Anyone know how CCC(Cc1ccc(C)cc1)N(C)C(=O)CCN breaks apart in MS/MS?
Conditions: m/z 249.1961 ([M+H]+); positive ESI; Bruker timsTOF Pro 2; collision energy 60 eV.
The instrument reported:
77.039 51
79.055 46
103.055 41
105.071 100
